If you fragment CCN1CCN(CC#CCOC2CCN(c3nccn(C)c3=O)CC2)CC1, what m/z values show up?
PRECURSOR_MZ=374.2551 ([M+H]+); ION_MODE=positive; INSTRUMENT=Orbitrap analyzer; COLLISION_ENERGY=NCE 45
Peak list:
m/z 70.0647 <10>[C4H8N+] 72.0803 <4>[C4H10N+] 84.0803 <14>[C5H10N+] 111.0912 <6>[C6H11N2+] 127.1226 <31>[C7H15N2+] 138.0658 <100>[C6H8N3O+] 164.0816 <21>[C8H10N3O+] 171.0438 <21> 181.0651 <4> 192.1130 <88>[C10H14N3O+] 199.0752 <13> 374.2558 <8>
